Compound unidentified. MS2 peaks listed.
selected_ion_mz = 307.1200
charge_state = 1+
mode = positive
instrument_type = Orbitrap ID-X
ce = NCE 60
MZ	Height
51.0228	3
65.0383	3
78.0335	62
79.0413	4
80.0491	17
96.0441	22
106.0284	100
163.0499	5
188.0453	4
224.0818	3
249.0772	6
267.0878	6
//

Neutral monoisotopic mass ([M+H]+): 307.1200 - 1.0073 = 306.1127 Da
Candidate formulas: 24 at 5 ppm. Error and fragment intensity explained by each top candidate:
C14H15FN4O3 -0.3 ppm, 93%
C15H19N2O3P -2.0 ppm, 91%
C9H16ClFN8O +2.5 ppm, 98%
C8H16FN8O2P +3.1 ppm, 100%
C17H14N4O2 +3.4 ppm, 100%
Equal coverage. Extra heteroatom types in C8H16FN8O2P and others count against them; C17H14N4O2 stands (+3.4 ppm, RDBE 13).
Main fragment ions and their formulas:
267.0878 C14H11N4O2+, loss of C3H4
249.0772 C14H9N4O+, loss of C3H6O
188.0453 C9H6N3O2+, loss of C8H9N
106.0284 C6H4NO+, loss of C11H11N3O
80.0491 C5H6N+, loss of C12H9N3O2
79.0413 C5H5N+, loss of C12H10N3O2
78.0335 C5H4N+, loss of C12H11N3O2
Each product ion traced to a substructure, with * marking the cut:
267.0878 *n1cnc2ccc(NC(=O)c3cccnc3)cc2c1=O
188.0453 *C(=O)Nc1ccc2ncn(*)c(=O)c2c1
106.0284 *C(=O)c1cccnc1
80.0491 *c1cccnc1
Final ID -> O=C(Nc1ccc2ncn(C3CC3)c(=O)c2c1)c1cccnc1 | C17H14N4O2
